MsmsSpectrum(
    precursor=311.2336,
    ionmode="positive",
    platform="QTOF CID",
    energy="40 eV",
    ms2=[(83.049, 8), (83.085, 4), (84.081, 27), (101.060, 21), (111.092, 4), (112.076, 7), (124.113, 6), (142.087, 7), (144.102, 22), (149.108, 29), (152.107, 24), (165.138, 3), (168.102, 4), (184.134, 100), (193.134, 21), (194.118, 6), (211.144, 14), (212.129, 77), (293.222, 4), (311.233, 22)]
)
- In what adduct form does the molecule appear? [M+H]+
- Formula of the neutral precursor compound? C17H30N2O3
- Write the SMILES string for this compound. O=C(O)CCCCN1CCCC(C(=O)NC2CCCCC2)C1
